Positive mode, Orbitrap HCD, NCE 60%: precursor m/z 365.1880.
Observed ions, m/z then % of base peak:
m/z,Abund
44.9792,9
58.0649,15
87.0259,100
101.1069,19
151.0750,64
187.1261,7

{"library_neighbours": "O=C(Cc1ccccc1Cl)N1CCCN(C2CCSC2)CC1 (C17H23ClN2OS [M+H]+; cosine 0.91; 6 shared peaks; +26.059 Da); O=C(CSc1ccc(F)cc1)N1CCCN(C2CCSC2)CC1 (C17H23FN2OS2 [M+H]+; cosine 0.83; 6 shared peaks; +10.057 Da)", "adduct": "[M+H]+", "candidate_formulas": "C19H25FN2O4 (+2.4 ppm), C17H27F3N2OS (+3.0 ppm), C19H28N2O3S (-3.7 ppm), C16H29ClF4O2 (+4.1 ppm); 30 CHNOPSFCl formulas within 5 ppm", "formula": "C19H28N2O3S", "fragments": "151.0750 C9H11O2+, 101.1069 C5H13N2+, 87.0259 C4H7S+, 58.0649 C3H8N+, 44.9792 CHS+", "smiles": "COc1ccc(CC(=O)N2CCCN(C3CCSC3)CC2)cc1OC"}
